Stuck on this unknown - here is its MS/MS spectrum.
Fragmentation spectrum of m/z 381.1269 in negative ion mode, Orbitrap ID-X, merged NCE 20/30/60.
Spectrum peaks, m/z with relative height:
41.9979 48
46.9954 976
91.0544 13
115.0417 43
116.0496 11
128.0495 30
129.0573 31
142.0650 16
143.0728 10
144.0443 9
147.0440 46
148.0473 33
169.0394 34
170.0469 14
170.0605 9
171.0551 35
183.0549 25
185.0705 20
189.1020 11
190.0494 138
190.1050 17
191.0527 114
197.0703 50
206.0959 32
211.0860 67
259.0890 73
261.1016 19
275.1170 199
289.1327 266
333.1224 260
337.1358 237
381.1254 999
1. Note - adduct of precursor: [M-H]-
2. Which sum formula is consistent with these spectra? C21H22N2O3S
3. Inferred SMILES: CSCCC(NC(=O)c1ccc2ccn(Cc3ccccc3)c2c1)C(=O)O
